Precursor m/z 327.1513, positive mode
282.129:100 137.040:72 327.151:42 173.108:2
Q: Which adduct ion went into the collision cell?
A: [M+H]+
Q: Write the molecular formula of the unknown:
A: C19H19FN2O2
Q: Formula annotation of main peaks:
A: 282.129 C18H17FNO+; 137.040 C8H6FO+
Q: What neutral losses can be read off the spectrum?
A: CH3NO (formamide (or NH3 + CO)) to 282.129
Q: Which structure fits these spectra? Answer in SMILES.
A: NC(=O)C1(c2ccccc2)CCN(C(=O)c2cc(C)ccc2F)C1
Q: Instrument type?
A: Bruker timsTOF Pro 2
Q: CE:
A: 20 eV
Q: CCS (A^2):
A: 248.3
